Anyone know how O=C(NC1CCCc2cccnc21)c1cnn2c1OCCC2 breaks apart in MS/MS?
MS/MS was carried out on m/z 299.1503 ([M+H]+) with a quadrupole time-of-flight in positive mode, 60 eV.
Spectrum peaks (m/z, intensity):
m/z, Rel. Int., annotation
117.0582, 13, C8H7N+
123.0193, 100, C5H3N2O2+
130.0654, 5, C9H8N+
132.0818, 7, C9H10N+
151.0507, 15, C7H7N2O2+
Ion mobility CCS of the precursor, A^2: 169.7
